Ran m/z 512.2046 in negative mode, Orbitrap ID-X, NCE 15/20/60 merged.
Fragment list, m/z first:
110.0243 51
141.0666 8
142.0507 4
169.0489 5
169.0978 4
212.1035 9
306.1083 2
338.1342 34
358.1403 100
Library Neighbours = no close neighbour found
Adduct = [M+HCOO]-
Formula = C22H30FN3O7
Groups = ester, amide, ketone, methoxy, carbamate, benzene ring
Smiles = COC(=O)CC(NC(=O)C(C)NC(=O)C(NC(=O)OCc1ccccc1)C(C)C)C(=O)CF
